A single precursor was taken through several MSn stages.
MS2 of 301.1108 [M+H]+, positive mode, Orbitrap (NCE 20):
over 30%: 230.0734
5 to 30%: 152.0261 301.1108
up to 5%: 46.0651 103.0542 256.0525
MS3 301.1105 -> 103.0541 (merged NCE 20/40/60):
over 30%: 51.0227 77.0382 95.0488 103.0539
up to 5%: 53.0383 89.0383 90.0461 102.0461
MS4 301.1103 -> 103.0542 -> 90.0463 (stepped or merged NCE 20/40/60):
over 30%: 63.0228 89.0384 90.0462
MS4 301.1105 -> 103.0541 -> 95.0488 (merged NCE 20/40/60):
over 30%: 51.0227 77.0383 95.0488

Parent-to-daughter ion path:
C17H18ClN2O+ -(C9H11ClN2O)-> C8H7+ -(CH)-> C7H6+
FORMULA: C17H17ClN2O
CLASS: Organoheterocyclic compounds > Benzoxazines
SMILES: c1c(Cl)ccc2c1C(C)(c1ccccc1)OC(=NCC)N2
